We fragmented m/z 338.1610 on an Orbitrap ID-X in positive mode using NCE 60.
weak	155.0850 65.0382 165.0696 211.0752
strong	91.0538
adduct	[M+H]+
candidate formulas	C18H19N5O2 (-0.4 ppm), C9H21FN9O2P (-0.8 ppm), C12H24ClF4N3O (-2.0 ppm), C12H25Cl2N7 (-3.3 ppm), C15H25F2NO3S (+4.2 ppm); 18 CHNOPSFCl formulas within 5 ppm
formula	C18H19N5O2
fragments	91.0538 C7H7+
diagnostic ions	91.0538 = benzyl/tropylium
rdbe	12
smiles	CCCn1nnc(NC(=O)c2cccc(OCc3ccccc3)c2)n1
